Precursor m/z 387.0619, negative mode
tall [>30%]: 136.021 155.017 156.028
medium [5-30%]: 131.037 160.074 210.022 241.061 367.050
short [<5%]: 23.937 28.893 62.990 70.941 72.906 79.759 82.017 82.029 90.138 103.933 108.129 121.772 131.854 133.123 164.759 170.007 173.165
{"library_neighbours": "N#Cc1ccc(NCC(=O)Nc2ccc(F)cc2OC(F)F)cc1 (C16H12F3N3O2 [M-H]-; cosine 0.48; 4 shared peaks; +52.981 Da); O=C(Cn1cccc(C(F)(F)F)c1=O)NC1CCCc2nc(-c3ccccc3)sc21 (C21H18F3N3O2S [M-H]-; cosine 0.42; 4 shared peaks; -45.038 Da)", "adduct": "[M-H]-", "formula": "C16H15F3N2O4S", "fragments": "210.022 C9H8NO3S-; 155.017 C7H7O2S-; 131.037 C8H5NO-", "smiles": "CS(=O)(=O)c1ccc(CNC(=O)c2cccc(OCC(F)(F)F)n2)cc1", "instrument": "Bruker timsTOF Pro 2", "collision_energy": "40 eV", "ccs": "197.6"}
